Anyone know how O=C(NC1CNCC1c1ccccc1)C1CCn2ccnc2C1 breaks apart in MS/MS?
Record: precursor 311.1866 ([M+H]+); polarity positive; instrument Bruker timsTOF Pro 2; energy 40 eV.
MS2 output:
m/z 121.076 | 100; 311.187 | 30; 166.098 | 14; 149.072 | 13; 129.070 | 13; 146.096 | 12; 148.087 | 8; 207.125 | 7; 117.070 | 6; 282.160 | 5; 119.060 | 5; 268.144 | 4; 106.053 | 3; 128.063 | 3; 91.054 | 2.
